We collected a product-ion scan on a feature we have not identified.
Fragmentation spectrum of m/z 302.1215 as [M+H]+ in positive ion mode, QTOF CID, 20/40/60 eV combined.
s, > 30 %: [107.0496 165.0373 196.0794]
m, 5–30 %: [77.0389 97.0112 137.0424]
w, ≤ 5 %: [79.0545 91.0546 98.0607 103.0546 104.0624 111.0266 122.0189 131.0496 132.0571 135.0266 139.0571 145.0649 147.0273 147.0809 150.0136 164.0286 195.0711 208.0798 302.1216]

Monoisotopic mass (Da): 301.1136. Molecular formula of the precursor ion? C17H20NO2S+. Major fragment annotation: 196.0794 C10H14NOS+, 165.0373 C9H9OS+, 137.0424 C8H9S+, 107.0496 C7H7O+, 77.0389 C6H5+. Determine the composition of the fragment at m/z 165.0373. C9H9OS+. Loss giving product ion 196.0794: C7H6O. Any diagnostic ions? 107.0496 = hydroxybenzyl; 77.0389 = phenyl. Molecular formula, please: C17H19NO2S. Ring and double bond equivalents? 9. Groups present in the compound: amide; phenol; benzene ring; thiophene. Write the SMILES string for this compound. Cc1ccsc1C1CC1C(=O)N(C)Cc1ccc(O)cc1.
